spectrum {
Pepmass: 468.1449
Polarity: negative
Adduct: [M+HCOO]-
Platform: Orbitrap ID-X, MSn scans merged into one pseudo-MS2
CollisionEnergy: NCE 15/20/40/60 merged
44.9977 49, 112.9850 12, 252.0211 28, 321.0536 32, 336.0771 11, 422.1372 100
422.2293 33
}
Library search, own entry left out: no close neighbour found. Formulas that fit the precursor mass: C22H22ClN5O2 (+1.2 ppm), C14H26ClF4N5OS (-3.7 ppm), C12H28ClFN5O6P (+4.1 ppm), C13H27F2N3O8S (-4.7 ppm); 87 CHNOPSFCl formulas within 5 ppm. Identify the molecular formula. C22H22ClN5O2. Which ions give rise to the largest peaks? 422.1372 C22H21ClN5O2-, 321.0536 C17H10ClN4O-. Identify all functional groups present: amide; methoxy; benzene ring; aryl chloride. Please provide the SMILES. c1cc(Cl)ccc1C1=NC(CC(=O)NCC)c2nnc(C)n2-c2ccc(OC)cc21.
